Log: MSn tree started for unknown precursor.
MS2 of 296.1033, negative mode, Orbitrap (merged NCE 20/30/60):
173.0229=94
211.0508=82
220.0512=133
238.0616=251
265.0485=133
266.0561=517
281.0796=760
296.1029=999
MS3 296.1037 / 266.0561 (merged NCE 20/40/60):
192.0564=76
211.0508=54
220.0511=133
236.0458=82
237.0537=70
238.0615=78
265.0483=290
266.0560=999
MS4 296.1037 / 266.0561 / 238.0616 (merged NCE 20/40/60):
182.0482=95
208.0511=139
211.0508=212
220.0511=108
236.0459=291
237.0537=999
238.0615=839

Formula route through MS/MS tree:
C16H14N3O3-, minus C2H6 gives C14H8N3O3-, minus CO gives C13H8N3O2-
Q: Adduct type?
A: [M-H]-
Q: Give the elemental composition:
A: C16H15N3O3
Q: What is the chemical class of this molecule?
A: Organoheterocyclic compounds > Diazanaphthalenes > Benzodiazines
Q: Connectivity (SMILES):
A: COc1cc2ncnc(Nc3ccc(O)cc3)c2cc1OC
Q: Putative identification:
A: JANEX-1
